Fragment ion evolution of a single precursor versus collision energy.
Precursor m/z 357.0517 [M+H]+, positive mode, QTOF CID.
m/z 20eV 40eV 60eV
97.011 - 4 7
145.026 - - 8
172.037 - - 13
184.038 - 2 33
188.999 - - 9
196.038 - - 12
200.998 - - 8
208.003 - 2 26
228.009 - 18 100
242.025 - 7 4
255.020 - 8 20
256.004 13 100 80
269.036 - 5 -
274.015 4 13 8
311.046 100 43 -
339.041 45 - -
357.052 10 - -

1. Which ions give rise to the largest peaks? 339.041 C15H10F3N2O2S+; 311.046 C14H10F3N2OS+; 256.004 C11H5F3NOS+; 255.020 C11H6F3N2S+
2. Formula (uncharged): C15H11F3N2O3S
3. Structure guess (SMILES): O=C(NC1(C(=O)O)CC1)c1csc(-c2cccc(C(F)(F)F)c2)n1
4. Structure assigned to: 1-{2-[3-(trifluoromethyl)phenyl]-1,3-thiazole-4-amido}cyclopropane-1-carboxylic acid
